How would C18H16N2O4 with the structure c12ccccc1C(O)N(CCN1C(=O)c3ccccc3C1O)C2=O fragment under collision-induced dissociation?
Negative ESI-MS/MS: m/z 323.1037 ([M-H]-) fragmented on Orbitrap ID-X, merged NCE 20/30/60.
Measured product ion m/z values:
(146.0241 100%)[C8H4NO2-]  (267.1136 43%)[C16H15N2O2-]  (323.1031 41%)[C18H15N2O4-]  (41.9980 38%)[CNO-]  (120.0449 36%)[C7H6NO-]  (321.0877 8%)  (295.1085 7%)[C17H15N2O3-]  (146.0605 2%)[C9H8NO-]  (148.0398 2%)[C8H6NO2-]
